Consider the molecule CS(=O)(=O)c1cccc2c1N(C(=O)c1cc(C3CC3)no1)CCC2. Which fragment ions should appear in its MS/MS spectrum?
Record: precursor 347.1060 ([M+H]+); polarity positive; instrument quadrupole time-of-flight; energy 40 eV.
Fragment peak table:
108.045 29
117.066 13
132.081 67
136.040 93
145.089 13
158.060 23
160.076 100
172.076 14
173.084 26
185.084 20
186.055 18
200.071 14
201.079 40
251.118 13
267.113 22
268.121 54
CCS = 176.1
